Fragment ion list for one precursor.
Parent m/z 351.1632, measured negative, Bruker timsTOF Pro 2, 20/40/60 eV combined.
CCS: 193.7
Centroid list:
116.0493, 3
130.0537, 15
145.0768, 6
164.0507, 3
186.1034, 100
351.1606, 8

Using [M-H]-, the arithmetic 351.1632 + 1.0073 gives 352.1705 Da for M.
Neutral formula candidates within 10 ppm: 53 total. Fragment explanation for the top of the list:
C22H25ClN2 -0.4 ppm, 100%
C20H21FN4O +1.5 ppm, 100%
C23H20N4 +4.8 ppm, 100%
C20H24N4S -4.8 ppm, 100%
C13H18F2N10 +5.9 ppm, 100%
The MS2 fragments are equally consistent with C20H21FN4O and with C23H20N4; C20H21FN4O is the formula (+1.5 ppm, RDBE 12).
Main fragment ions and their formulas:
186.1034 C11H12N3-, loss of C9H8FNO
145.0768 C9H9N2-, loss of C11H11FN2O
Substructure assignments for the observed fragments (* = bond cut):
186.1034 *Nc1c(C)nn(-c2ccccc2)c1C
Output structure c1ccc(-n2nc(C)c(NC(=O)NC(C)c3ccc(F)cc3)c2C)cc1, formula C20H21FN4O.
